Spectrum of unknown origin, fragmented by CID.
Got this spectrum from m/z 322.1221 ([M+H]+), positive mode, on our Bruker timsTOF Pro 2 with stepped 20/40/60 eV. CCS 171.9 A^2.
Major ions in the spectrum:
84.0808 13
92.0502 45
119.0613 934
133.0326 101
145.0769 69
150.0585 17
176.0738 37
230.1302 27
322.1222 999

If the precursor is [M+H]+, then M = 322.1221 - 1.0073 = 321.1148 Da.
Formula: C15H19N3O3S, +0.3 ppm, RDBE 8 (one of 52 candidates at 10 ppm).
My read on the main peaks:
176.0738 C7H14NO2S+, loss of C8H6N2O
145.0769 C9H9N2+, loss of C6H11NO3S
133.0326 C5H9O2S+, loss of C10H11N3O
119.0613 C7H7N2+, loss of C8H13NO3S
92.0502 C6H6N+, loss of C9H14N2O3S
ID: CC(C(=O)NCC1CCS(=O)(=O)C1)n1cnc2ccccc21  FORMULA: C15H19N3O3S
